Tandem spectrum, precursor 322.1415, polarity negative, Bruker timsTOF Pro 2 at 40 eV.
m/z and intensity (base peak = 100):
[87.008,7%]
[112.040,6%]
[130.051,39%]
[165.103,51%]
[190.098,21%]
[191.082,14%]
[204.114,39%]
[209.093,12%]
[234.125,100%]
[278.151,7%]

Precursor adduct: [M-H]-
Write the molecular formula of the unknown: C15H21N3O5
Identify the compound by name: 4-(2-tert-butyl-4-methyl-6-oxo-1,6-dihydropyrimidine-5-carbonyl)morpholine-2-carboxylic acid
Annotated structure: N1(C(=O)c2c(C)nc(C(C)(C)C)[nH]c2=O)CCOC(C(=O)O)C1
